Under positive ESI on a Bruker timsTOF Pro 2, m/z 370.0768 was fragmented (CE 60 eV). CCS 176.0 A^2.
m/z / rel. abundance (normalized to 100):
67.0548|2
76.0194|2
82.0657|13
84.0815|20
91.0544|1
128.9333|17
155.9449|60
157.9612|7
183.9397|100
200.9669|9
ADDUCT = [M+H]+
PRECURSOR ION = C15H21BrN3O3+
FORMULA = C15H20BrN3O3
RDBE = 7
GROUPS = amide; methoxy; pyridine; piperidine; aryl bromide
SMILES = COCCC(=O)N1CCC(NC(=O)c2ccncc2Br)CC1
